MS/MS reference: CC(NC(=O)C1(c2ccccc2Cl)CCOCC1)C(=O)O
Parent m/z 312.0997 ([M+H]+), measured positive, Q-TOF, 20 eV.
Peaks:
peakList = [(195.058, 100, "C11H12ClO+"), (177.047, 8, "C11H10Cl+"), (125.016, 6, "C7H6Cl+"), (151.032, 6, "C9H8Cl+"), (312.101, 5, "C15H19ClNO4+")]
